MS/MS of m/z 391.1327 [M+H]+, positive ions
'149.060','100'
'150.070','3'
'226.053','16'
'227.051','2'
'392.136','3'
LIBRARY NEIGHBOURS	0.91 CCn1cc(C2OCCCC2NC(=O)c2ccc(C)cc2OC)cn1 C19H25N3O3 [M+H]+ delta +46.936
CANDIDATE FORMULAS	C19H22N2O5S (+1.2 ppm), C11H26N4O7S2 (+2.9 ppm), C12H16F6N6O2 (+3.9 ppm), C12H27N2O8PS (+7.3 ppm), C11H23FN4O8S (+8.6 ppm); 149 CHNOPSFCl formulas within 10 ppm
FORMULA	C19H22N2O5S
FRAGMENTS	226.053 C10H12NO3S+; 149.060 C9H9O2+
GROUPS	amide, sulfonamide, benzene ring
SMILES	c12ccc(CNC(=O)c3cc(C)c(C)c(S(=O)(=O)NC)c3)cc1OCCO2
INSTRUMENT	Bruker timsTOF Pro 2
COLLISION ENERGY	20 eV
CCS	219.0
